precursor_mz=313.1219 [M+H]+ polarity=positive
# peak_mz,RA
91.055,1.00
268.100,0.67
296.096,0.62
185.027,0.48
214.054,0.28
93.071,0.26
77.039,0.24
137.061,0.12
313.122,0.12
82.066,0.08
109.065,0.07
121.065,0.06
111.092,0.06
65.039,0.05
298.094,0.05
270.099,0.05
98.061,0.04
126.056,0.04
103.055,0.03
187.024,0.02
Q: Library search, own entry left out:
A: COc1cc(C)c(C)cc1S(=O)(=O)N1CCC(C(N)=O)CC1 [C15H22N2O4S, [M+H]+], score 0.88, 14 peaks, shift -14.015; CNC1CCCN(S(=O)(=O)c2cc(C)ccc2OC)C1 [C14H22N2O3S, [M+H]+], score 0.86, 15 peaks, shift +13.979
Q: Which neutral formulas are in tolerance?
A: C14H20N2O4S (+0.8 ppm), C17H17ClN4 (+1.4 ppm), C7H15ClF2N10 (+2.7 ppm), C10H19F2N4O3P (-5.3 ppm), C13H23F2O2PS (+7.0 ppm); 50 CHNOPSFCl formulas within 10 ppm
Q: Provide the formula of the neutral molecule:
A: C14H20N2O4S
Q: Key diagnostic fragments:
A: 77.039 = phenyl
Q: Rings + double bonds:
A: 6
Q: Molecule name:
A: 1-(2-methoxy-5-methylbenzenesulfonyl)piperidine-4-carboxamide
Q: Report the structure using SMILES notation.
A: COc1ccc(C)cc1S(=O)(=O)N1CCC(C(N)=O)CC1
Q: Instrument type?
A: Bruker timsTOF Pro 2
Q: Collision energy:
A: 20/40/60 eV combined
Q: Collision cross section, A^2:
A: 165.8
